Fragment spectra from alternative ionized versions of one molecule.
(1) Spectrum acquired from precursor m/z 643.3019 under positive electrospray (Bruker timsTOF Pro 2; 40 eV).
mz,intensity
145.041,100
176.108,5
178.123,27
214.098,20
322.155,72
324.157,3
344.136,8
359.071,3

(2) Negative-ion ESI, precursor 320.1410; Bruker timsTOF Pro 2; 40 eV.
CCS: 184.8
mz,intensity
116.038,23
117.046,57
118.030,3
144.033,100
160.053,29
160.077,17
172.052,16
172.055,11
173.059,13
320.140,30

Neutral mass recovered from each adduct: 321.1473 from 643.3019 as [2M+H]+; 321.1483 from 320.1410 as [M-H]-.
Formula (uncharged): C19H19N3O2
Major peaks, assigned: from the [M-H]- precursor, 160.077 C10H10NO-, 160.053 C8H6N3O-, 144.033 C8H4N2O-, 117.046 C7H5N2-, 116.038 C7H4N2-
2D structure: COc1ccc(C2CCCN2C(=O)c2c[nH]c3ncccc23)cc1
